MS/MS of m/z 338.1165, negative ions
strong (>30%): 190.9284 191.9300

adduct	[M+Cl]-
candidate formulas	C17H21NO4 (+0.1 ppm), C10H21N7O2S (-2.1 ppm), C12H22ClN5O2 (+3.0 ppm); 13 CHNOPSFCl formulas within 5 ppm
formula	C17H21NO4
rdbe	8
instrument	Orbitrap ID-X
collision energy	NCE 15%
